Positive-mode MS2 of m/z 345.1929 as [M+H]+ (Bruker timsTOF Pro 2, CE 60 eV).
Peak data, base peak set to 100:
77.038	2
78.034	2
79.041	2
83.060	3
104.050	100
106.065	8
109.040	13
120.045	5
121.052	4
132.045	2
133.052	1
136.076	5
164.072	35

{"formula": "C18H24N4O3", "smiles": "COC(=O)C(Cc1ccncc1)NC(=O)c1cnn(CC(C)C)c1C"}
